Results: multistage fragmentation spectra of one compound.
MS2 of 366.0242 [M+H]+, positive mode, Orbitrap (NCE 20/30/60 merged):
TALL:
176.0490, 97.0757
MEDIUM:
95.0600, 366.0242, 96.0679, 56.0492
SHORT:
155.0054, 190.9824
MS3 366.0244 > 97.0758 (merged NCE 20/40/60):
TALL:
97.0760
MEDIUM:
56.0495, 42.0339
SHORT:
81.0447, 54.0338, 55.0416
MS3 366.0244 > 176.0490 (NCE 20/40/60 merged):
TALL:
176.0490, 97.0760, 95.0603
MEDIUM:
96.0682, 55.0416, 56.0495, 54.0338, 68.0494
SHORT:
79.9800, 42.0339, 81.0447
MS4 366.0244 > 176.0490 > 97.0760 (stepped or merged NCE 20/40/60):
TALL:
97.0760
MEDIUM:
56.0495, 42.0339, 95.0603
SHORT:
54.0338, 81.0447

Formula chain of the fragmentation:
C13H15Cl2FN3O2S+ -(C8H6Cl2FNO2S)-> C5H9N2+
C13H15Cl2FN3O2S+ -(C8H5Cl2F)-> C5H10N3O2S+ -(HNO2S)-> C5H9N2+
FORMULA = C13H14Cl2FN3O2S
SMILES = c1nn(C)c(S(=O)(=O)NC(C)c2cc(F)c(Cl)cc2Cl)c1C
